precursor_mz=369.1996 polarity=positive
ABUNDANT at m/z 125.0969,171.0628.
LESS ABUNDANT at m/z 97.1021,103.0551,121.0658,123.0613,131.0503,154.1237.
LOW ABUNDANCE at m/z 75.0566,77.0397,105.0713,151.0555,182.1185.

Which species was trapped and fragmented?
[M+H]+
Give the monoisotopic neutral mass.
368.1911
Chemical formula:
C19H26F2N2O3
Q: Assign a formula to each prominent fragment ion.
171.0628 C9H9F2O+; 125.0969 C8H13O+; 97.1021 C7H13+
Please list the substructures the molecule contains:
amide, benzene ring
Predicted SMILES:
CC(NC(=O)CNC(=O)CC1CCCCC1)c1cccc(OC(F)F)c1
Instrument:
Bruker timsTOF Pro 2
CE:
40 eV
